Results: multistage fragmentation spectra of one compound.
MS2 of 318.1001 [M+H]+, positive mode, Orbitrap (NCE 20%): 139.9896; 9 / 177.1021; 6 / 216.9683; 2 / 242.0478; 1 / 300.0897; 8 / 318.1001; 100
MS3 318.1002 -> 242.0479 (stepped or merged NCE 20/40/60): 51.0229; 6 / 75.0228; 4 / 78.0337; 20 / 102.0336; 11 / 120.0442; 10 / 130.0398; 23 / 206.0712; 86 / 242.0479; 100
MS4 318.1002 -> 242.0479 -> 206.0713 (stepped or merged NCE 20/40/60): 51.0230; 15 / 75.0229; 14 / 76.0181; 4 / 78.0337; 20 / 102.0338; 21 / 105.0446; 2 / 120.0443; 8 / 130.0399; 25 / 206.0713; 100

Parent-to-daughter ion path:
C16H17ClN3O2+ -(C3H8O2)-> C13H9ClN3+ -(ClH)-> C13H8N3+
Which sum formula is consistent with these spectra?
C16H16ClN3O2
Please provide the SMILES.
O=C(Nc1ccccc1N1CCOCC1)c1cccnc1Cl
